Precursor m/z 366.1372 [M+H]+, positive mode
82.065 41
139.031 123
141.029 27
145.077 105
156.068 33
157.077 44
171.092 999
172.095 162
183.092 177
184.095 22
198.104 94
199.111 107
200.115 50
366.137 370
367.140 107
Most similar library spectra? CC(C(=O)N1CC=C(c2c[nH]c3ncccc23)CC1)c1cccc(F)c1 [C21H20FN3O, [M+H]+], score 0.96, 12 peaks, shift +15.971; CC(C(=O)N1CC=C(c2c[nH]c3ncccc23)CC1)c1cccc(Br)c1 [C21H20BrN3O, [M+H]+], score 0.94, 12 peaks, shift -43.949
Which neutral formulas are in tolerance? C9H25FN5O5PS (+0.3 ppm), C21H20ClN3O (+1.2 ppm), C10H18F2N9O2P (+2.8 ppm), C14H22F2N3O4P (-4.6 ppm); 89 CHNOPSFCl formulas within 10 ppm
Molecular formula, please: C21H20ClN3O
Formula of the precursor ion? C21H21ClN3O+
Q: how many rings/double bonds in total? 13
Structure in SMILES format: CC(C(=O)N1CC=C(c2c[nH]c3ncccc23)CC1)c1cccc(Cl)c1
Structure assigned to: 2-(3-chlorophenyl)-1-(4-{1H-pyrrolo[2,3-b]pyridin-3-yl}-1,2,3,6-tetrahydropyridin-1-yl)propan-1-one
MS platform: Bruker timsTOF Pro 2
Energy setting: 40 eV
CCS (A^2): 187.1
